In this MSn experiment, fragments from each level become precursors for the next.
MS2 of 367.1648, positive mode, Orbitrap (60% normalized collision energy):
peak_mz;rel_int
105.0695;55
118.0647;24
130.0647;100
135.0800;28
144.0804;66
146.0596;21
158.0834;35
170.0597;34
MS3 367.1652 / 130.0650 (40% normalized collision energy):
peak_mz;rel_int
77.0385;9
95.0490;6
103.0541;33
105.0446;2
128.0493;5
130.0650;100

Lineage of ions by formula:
C21H23N2O4+, minus C12H15NO4 gives C9H8N+
1. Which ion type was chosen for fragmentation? [M+H]+
2. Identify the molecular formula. C21H22N2O4
3. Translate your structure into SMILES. Cc1ccc(C)c(OCC(=O)NC(Cc2c[nH]c3ccccc23)C(=O)O)c1
